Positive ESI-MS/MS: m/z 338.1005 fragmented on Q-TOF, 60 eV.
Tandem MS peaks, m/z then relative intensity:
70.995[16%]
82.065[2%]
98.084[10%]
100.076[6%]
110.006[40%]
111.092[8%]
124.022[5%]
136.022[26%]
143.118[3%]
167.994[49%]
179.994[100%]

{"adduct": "[M+H]+", "formula": "C15H19N3O2S2", "groups": "lactam; methoxy; tertiary amine; piperazine; thiophene; thiazole", "smiles": "COCCN1CCN(Cc2cnc(-c3cccs3)s2)CC1=O"}
